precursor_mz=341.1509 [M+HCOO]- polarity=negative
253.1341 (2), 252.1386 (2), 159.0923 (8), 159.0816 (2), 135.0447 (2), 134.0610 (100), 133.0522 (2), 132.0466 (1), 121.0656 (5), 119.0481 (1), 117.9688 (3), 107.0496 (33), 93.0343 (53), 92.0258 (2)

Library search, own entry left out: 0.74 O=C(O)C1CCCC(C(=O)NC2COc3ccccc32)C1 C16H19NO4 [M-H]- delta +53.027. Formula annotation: C18H20N2O2. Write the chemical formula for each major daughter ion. 134.0610 C8H8NO-; 107.0496 C7H7O-; 93.0343 C6H5O-. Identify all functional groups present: urea, benzene ring. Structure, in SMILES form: CCc1ccccc1CNC(=O)NC1COc2ccccc21. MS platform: Bruker timsTOF Pro 2. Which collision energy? 40 eV. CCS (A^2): 185.9.
